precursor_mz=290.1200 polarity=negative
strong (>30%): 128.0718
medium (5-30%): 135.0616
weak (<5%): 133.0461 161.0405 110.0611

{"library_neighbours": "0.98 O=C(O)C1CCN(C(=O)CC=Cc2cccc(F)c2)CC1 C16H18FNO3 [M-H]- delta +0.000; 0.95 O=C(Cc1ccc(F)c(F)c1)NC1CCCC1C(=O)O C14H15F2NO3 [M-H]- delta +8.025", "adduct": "[M-H]-", "formula": "C16H18FNO3", "groups": "carboxylic acid, amide, benzene ring, aryl fluoride", "smiles": "O=C(CC=Cc1ccc(F)cc1)NC1CCC(C(=O)O)C1", "instrument": "Bruker timsTOF Pro 2", "collision_energy": "40 eV", "ccs": "169.1"}
